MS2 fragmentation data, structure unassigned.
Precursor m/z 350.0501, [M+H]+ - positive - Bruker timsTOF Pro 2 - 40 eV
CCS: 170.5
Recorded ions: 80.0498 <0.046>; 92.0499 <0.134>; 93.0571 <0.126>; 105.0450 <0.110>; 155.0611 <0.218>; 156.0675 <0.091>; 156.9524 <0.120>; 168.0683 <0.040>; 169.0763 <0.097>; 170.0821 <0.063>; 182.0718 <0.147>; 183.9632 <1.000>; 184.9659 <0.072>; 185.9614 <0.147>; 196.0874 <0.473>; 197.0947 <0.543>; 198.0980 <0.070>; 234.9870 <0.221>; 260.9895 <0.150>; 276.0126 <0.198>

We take [M+H]+, so the intact neutral weighs 350.0501 - 1.0073 = 349.0428 Da.
Elemental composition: C15H16BrN3O2, +0.7 ppm, RDBE 9.
Fragment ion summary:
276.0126 C12H11BrN3+, loss of C3H6O2
196.0874 C12H10N3+, loss of C3H7BrO2
183.9632 C6H5BrN2+, loss of C9H12NO2
93.0571 C6H7N+, loss of C9H10BrN2O2
92.0499 C6H6N+, loss of C9H11BrN2O2
Fragments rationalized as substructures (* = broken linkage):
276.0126 *c1nc(N(C)Cc2ccncc2)ccc1Br
196.0874 *c1ccc(N(C)Cc2ccncc2)nc1*
183.9632 *c1nc(N(*)C)ccc1Br
93.0571 *Cc1ccncc1
Taken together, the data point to ethyl 3-bromo-6-{methyl[(pyridin-4-yl)methyl]amino}pyridine-2-carboxylate (C15H16BrN3O2; CCOC(=O)c1nc(N(C)Cc2ccncc2)ccc1Br).
